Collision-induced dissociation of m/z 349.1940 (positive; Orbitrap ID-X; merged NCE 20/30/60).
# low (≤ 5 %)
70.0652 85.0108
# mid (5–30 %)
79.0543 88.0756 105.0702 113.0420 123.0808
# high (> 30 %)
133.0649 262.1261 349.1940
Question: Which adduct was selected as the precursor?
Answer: [M+H]+
Question: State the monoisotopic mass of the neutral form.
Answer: 348.1871
Question: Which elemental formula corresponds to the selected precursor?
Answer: C19H29N2O2S+
Question: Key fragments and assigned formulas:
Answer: 262.1261 C15H20NOS+; 133.0649 C9H9O+; 123.0808 C8H11O+; 113.0420 C6H9S+; 105.0702 C8H9+; 88.0756 C4H10NO+
Question: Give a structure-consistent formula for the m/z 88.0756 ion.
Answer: C4H10NO+
Question: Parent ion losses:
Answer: C4H9NO (morpholine) to 262.1261
Question: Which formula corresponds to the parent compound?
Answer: C19H28N2O2S
Question: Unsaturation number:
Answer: 7
Question: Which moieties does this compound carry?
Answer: amide; tertiary amine; thioether; benzene ring; morpholine
Question: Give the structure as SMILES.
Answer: Cc1ccc(C)c(C(=O)NCC2(N3CCOCC3)CCSCC2)c1
